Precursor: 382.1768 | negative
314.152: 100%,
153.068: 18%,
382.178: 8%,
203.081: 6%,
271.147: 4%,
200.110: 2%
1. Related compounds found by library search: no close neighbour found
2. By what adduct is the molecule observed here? [M-H]-
3. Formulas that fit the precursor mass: C21H25N3O4 (-1.1 ppm), C14H27F6N3S (+2.8 ppm), C16H28F3N3O2S (-3.5 ppm), C15H27F2N3O6 (-7.1 ppm); 69 CHNOPSFCl formulas within 10 ppm
4. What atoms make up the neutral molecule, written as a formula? C21H25N3O4
5. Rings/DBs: 11
6. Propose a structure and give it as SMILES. c1(C(=O)N2CCCCC2C(=O)NCc2cccc(C(=O)NCC)c2)ccco1
7. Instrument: Bruker timsTOF Pro 2
8. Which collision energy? 20/40/60 eV combined
9. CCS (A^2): 191.4
